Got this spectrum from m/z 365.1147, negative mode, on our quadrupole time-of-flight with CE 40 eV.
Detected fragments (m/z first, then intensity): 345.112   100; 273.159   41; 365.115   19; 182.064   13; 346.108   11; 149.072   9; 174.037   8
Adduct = [M-H]-
Precursor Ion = C15H20F3N2O3S-
Fragments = 345.112 C15H19F2N2O3S-
Formula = C15H21F3N2O3S
Rdbe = 5
Groups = aniline nitrogen; sulfonamide; benzene ring; trifluoromethyl
Smiles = CC1CC(CCNc2ccc(S(N)(=O)=O)cc2C(F)(F)F)CCO1
